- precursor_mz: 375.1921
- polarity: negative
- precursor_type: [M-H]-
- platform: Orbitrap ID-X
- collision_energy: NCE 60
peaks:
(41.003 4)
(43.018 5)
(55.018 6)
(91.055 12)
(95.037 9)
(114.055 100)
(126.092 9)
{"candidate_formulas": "C20H28N2O5 (-1.2 ppm), C12H30ClFN6O4 (-1.9 ppm), C11H30F2N8S2 (-2.4 ppm), C20H34ClFOS (-2.4 ppm); 29 CHNOPSFCl formulas within 5 ppm", "formula": "C20H28N2O5", "fragments": "95.037 C5H5NO-, 91.055 C7H7-, 55.018 C3H3O-", "class": "Organic acids and derivatives > Carboxylic acids and derivatives > Amino acids, peptides, and analogues", "smiles": "CCOC(=O)C(CCc1ccccc1)NC(C)C(=O)N1CCCC1C(=O)O", "name": "enalapril"}
